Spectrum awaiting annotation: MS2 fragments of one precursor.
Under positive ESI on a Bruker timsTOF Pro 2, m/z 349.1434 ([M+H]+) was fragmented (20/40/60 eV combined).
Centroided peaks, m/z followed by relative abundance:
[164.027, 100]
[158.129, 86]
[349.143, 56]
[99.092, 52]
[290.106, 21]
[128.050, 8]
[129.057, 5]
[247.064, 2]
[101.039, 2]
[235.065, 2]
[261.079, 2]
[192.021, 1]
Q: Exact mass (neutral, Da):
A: 348.1353
Q: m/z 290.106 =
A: C15H17ClN3O+
Q: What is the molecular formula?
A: C17H21ClN4O2
Q: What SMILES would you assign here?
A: CNC(=O)CN1CCN(C(=O)Cc2c[nH]c3ccc(Cl)cc23)CC1
